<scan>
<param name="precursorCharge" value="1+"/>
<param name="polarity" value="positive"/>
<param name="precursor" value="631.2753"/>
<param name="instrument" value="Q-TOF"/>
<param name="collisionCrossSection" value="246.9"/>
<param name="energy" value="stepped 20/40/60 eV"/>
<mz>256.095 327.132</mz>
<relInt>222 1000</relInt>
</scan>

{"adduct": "[2M+Na]+", "neutral_mass": "304.1423", "precursor_ion": "C32H40N4NaO8+", "fragments": "327.132 C16H20N2NaO4+, 256.095 C13H15NNaO3+", "formula": "C16H20N2O4", "rdbe": "8", "groups": "carboxylic acid; amide; lactam; benzene ring", "smiles": "CN(CC(=O)O)C(=O)CCCN1C(=O)CCc2ccccc21"}
